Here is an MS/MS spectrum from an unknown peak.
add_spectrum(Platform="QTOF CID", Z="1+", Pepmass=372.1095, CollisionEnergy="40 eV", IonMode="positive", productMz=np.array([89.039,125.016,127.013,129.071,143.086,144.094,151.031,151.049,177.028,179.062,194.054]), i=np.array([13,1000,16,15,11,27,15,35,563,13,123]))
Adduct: [M+H]+
Neutral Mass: 371.1012
Precursor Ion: C17H18ClF3N3O+
Fragments: 151.049 C5H6F3N2+, 125.016 C7H6Cl+
Diagnostic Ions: 125.016 = chlorobenzyl
Formula: C17H17ClF3N3O
Rdbe: 9
Groups: amide, benzene ring, pyrazole, trifluoromethyl, aryl chloride
Smiles: O=C(NCC1(c2ccc(Cl)cc2)CCC1)c1cnn(CC(F)(F)F)c1
